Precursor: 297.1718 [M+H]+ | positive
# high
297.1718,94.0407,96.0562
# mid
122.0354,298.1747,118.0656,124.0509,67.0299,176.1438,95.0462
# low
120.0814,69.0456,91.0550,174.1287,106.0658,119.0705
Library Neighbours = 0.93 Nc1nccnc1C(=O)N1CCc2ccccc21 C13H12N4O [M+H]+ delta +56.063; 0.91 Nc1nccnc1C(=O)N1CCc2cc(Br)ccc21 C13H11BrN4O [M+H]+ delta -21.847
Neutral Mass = 296.1637
Formula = C17H20N4O
Groups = amide; benzene ring
Name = 3-(3-tert-butyl-2,3-dihydro-1H-indole-1-carbonyl)pyrazin-2-amine
Smiles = CC(C)(C)C1CN(C(=O)c2nccnc2N)c2ccccc21
Instrument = Bruker timsTOF Pro 2
Collision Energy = 20/40/60 eV combined
Ccs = 176.1
